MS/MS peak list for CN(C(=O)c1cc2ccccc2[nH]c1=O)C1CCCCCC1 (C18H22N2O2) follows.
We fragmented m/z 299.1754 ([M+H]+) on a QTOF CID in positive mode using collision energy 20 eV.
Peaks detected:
    [172.040, 24]
    [185.072, 28]
    [203.082, 100]
    [299.175, 4]
